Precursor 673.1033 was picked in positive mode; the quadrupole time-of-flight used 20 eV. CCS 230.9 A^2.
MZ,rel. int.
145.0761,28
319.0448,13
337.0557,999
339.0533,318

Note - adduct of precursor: [2M+H]+. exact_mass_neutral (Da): 336.0477. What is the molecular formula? C16H11ClF2N2O2. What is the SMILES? O=C1CCN(C(=O)c2ccc(F)c(Cl)c2F)c2ccccc2N1.
